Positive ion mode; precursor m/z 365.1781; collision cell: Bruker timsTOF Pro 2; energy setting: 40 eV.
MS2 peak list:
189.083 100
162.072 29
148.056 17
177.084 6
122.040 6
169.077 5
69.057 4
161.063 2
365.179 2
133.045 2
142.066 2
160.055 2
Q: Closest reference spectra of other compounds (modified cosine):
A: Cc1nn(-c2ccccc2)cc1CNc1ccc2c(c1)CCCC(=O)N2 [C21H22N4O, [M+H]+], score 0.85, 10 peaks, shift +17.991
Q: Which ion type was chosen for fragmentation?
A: [M+H]+
Q: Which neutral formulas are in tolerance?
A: C18H22F2N4O2 (-0.7 ppm), C9H24F3N8O2P (-1.0 ppm), C13H23ClF2N8 (+1.6 ppm), C21H21FN4O (+2.4 ppm), C13H20N10O3 (-3.2 ppm); 66 CHNOPSFCl formulas within 10 ppm
Q: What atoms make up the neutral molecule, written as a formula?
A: C21H21FN4O
Q: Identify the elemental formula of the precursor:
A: C21H22FN4O+
Q: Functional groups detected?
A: lactam, aniline nitrogen, benzene ring, pyrazole, aryl fluoride
Q: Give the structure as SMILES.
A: Cc1nn(-c2ccccc2F)cc1CNc1ccc2c(c1)CCCC(=O)N2
